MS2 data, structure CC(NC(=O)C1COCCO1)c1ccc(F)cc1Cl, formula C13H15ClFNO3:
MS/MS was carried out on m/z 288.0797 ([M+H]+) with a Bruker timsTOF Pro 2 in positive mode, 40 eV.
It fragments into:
157.022 100
137.016 29
129.045 4
121.045 37
102.047 15
101.039 27
87.045 16
75.023 3
CCS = 161.5
